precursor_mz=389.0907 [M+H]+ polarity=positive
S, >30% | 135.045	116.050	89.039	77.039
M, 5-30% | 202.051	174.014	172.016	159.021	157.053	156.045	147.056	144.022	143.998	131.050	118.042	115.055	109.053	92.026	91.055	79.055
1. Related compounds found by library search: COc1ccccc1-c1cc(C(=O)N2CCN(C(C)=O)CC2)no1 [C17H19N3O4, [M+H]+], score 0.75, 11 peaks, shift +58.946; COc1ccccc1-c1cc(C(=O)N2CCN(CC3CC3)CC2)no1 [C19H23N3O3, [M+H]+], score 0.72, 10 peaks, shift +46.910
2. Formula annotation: C19H17ClN2O5
3. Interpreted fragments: 135.045 C8H7O2+; 116.050 C8H6N+; 89.039 C7H5+
4. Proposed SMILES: COc1cc(Cl)c(NC(=O)c2cc(-c3ccccc3OC)on2)cc1OC
5. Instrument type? Bruker timsTOF Pro 2
6. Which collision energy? 60 eV
7. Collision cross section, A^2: 193.5
